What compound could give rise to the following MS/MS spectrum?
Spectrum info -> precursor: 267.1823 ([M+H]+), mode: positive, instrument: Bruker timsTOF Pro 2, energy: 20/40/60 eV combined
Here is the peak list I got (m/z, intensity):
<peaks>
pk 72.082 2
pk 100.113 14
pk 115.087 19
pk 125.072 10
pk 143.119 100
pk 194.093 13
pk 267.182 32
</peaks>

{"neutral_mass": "266.1743", "precursor_ion": "C13H23N4O2+", "fragments": "194.093 C9H12N3O2+, 143.119 C7H15N2O+, 125.072 C6H9N2O+, 115.087 C5H11N2O+, 100.113 C6H14N+", "formula": "C13H22N4O2", "smiles": "CCN(CC)CCNC(=O)c1nnc(C2(C)CC2)o1"}
